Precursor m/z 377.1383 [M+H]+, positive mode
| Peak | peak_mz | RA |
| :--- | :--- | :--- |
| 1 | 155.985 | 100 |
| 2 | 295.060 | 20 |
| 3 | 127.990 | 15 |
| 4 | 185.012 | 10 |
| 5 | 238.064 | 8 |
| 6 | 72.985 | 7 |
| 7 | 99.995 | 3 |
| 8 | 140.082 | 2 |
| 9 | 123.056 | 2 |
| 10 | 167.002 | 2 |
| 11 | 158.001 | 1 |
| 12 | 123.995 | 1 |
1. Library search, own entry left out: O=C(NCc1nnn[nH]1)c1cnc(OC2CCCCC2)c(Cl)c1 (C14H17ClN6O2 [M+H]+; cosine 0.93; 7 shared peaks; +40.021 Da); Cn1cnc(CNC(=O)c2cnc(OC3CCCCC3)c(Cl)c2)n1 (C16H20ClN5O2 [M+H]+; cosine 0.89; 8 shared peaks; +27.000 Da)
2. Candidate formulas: C18H21ClN4O3 (+2.1 ppm), C19H21F5S (+6.9 ppm), C12H28N2O7S2 (-7.4 ppm), C12H26Cl2N4O5 (+8.0 ppm), C16H20F4N4S (-9.2 ppm); 130 CHNOPSFCl formulas within 10 ppm
3. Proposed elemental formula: C18H21ClN4O3
4. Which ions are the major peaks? 295.060 C12H12ClN4O3+; 155.985 C6H3ClNO2+; 127.990 C5H3ClNO+
5. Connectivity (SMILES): O=C(NCc1nc(C2CC2)no1)c1cnc(OC2CCCCC2)c(Cl)c1
6. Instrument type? Bruker timsTOF Pro 2
7. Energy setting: 20/40/60 eV combined
8. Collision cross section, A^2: 277.0
